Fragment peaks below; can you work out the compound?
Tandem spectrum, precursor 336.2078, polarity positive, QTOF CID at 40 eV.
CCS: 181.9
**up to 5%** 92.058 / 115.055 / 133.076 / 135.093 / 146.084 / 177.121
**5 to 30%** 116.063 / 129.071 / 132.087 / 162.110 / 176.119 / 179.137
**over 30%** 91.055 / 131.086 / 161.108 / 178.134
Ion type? [M+H]+. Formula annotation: C21H25N3O. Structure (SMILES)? C=CCC(C(=O)N1CCC(c2nccc(C)n2)CC1)c1ccccc1. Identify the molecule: 1-[4-(4-methylpyrimidin-2-yl)piperidin-1-yl]-2-phenylpent-4-en-1-one.
